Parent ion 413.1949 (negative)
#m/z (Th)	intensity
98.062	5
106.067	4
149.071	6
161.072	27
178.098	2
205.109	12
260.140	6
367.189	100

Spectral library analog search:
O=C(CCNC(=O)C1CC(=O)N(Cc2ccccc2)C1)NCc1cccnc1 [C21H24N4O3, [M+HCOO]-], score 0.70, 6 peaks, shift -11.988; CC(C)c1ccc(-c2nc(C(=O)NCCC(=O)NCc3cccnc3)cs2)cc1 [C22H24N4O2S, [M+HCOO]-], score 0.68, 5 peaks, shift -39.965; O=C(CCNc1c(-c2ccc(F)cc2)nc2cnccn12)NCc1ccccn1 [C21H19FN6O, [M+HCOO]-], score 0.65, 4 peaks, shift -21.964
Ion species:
[M+HCOO]-
Top-ranked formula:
C19H24N6O2
For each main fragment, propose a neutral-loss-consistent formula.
367.189 C19H23N6O2-, 260.140 C14H18N3O2-, 205.109 C10H13N4O-, 161.072 C9H9N2O-, 149.071 C8H9N2O-, 106.067 C7H8N-, 98.062 C5H8NO-
Neutral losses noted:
CH2O2 (formic acid from the adduct) to 367.189
Functional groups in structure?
amide; pyridine; piperidine; pyrimidine
Structure, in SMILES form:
O=C(CCNC(=O)C1CCCN(c2ncccn2)C1)NCc1cccnc1
So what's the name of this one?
N-[(pyridin-3-yl)methyl]-3-{[1-(pyrimidin-2-yl)piperidin-3-yl]formamido}propanamide
Which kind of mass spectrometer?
Bruker timsTOF Pro 2
Which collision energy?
stepped 20/40/60 eV
CCS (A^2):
199.4
